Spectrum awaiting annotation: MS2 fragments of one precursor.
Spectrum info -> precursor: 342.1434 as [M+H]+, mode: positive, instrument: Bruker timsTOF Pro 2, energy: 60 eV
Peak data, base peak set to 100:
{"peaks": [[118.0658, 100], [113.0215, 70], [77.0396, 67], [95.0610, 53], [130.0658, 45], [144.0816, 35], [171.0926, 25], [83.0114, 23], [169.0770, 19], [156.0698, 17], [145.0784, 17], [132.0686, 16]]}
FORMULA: C16H18F3N3O2
SMILES: Cc1nn(-c2ccccc2)c(C)c1NC(=O)CCOCC(F)(F)F
